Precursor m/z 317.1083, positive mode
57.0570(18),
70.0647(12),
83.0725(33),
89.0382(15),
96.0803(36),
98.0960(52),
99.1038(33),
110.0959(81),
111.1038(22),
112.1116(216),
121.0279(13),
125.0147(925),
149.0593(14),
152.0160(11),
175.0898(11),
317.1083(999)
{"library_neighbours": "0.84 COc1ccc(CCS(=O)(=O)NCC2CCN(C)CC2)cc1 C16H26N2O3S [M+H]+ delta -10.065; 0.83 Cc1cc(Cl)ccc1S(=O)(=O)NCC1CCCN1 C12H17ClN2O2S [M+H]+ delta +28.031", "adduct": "[M+H]+", "neutral_mass": "316.1012", "candidate_formulas": "C12H14F6N2O (0.0 ppm), C14H21ClN2O2S (-0.6 ppm), C11H19ClF2N2O4 (+2.8 ppm); 32 CHNOPSFCl formulas within 5 ppm", "formula": "C14H21ClN2O2S", "precursor_ion": "C14H22ClN2O2S+", "fragments": "125.0147 C7H6Cl+, 112.1116 C7H14N+, 110.0959 C7H12N+", "diagnostic_ions": "125.0147 = chlorobenzyl", "smiles": "CN1CCC(CNS(=O)(=O)Cc2ccccc2Cl)CC1", "instrument": "Orbitrap ID-X", "collision_energy": "stepped or merged NCE 20/45/60"}
